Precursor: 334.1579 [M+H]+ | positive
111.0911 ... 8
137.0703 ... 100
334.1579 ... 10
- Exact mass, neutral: 333.1511
- So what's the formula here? C17H23N3O2S
- Precursor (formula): C17H24N3O2S+
- Annotated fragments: 137.0703 C7H9N2O+, 111.0911 C6H11N2+
- Inferred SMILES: N(CC1(c2ccsc2)CCOCC1)C(=O)c1c(C)nn(C)c1C
- MS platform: Orbitrap ID-X
- CE: NCE 30%
